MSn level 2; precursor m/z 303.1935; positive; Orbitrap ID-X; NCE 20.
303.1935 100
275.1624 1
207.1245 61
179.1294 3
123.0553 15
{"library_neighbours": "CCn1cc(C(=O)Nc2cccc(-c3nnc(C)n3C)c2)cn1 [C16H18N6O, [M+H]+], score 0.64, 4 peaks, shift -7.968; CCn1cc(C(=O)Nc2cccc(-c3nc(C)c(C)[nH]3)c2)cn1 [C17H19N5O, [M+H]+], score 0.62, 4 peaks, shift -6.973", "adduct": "[M+H]+", "formula": "C15H22N6O", "fragments": "207.1245 C10H15N4O+, 179.1294 C9H15N4+, 123.0553 C6H7N2O+", "name": "1-(1-ETHYL-1H-PYRAZOLE-5-CARBONYL)-4-(4-ETHYL-4H-1,2,4-TRIAZOL-3-YL)PIPERIDINE", "smiles": "c1(C2CCN(C(=O)c3ccnn3CC)CC2)nncn1CC"}
